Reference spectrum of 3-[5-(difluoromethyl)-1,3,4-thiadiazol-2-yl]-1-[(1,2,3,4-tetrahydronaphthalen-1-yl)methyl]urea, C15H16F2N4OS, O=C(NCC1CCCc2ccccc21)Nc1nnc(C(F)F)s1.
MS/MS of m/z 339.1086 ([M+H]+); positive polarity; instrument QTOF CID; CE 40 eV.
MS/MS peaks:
strong (over 30%): [152.0095]
medium (5 to 30%): [132.0032 / 154.0052]
weak (up to 5%): [73.0199 / 145.1020]
Ion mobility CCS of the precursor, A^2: 169.3
